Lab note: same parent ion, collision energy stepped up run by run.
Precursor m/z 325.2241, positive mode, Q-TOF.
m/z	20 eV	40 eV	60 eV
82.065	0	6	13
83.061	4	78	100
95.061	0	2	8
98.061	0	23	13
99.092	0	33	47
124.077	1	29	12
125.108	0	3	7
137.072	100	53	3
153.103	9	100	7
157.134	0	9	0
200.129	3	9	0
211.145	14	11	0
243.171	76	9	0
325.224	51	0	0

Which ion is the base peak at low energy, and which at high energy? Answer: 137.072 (C7H9N2O+) and 83.061 (C4H7N2+), respectively.
adduct: [M+H]+
formula: C16H28N4O3
smiles: C1CN(C(COC)COC)CCN1C(=O)CCn1cc(C)cn1
name: 1-[4-(1,3-dimethoxypropan-2-yl)piperazin-1-yl]-3-(4-methyl-1H-pyrazol-1-yl)propan-1-one
